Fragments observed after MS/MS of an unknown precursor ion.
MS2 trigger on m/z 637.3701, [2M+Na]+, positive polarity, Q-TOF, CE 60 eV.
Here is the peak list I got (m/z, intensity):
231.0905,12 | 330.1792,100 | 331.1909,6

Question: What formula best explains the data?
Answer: C16H25N3O3
Question: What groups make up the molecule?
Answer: amide; tertiary amine; piperidine; furan
Question: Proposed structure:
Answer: Cc1occc1C(=O)NCC(=O)NCCN1CCCCC1C
